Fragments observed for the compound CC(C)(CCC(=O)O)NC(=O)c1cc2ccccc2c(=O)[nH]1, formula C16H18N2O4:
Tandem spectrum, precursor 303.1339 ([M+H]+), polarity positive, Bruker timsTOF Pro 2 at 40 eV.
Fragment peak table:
144.045	100 = C9H6NO+
172.040	27 = C10H6NO2+
89.039	6
69.070	4 = C5H9+
97.065	3 = C6H9O+
117.033	3
CCS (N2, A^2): 168.8
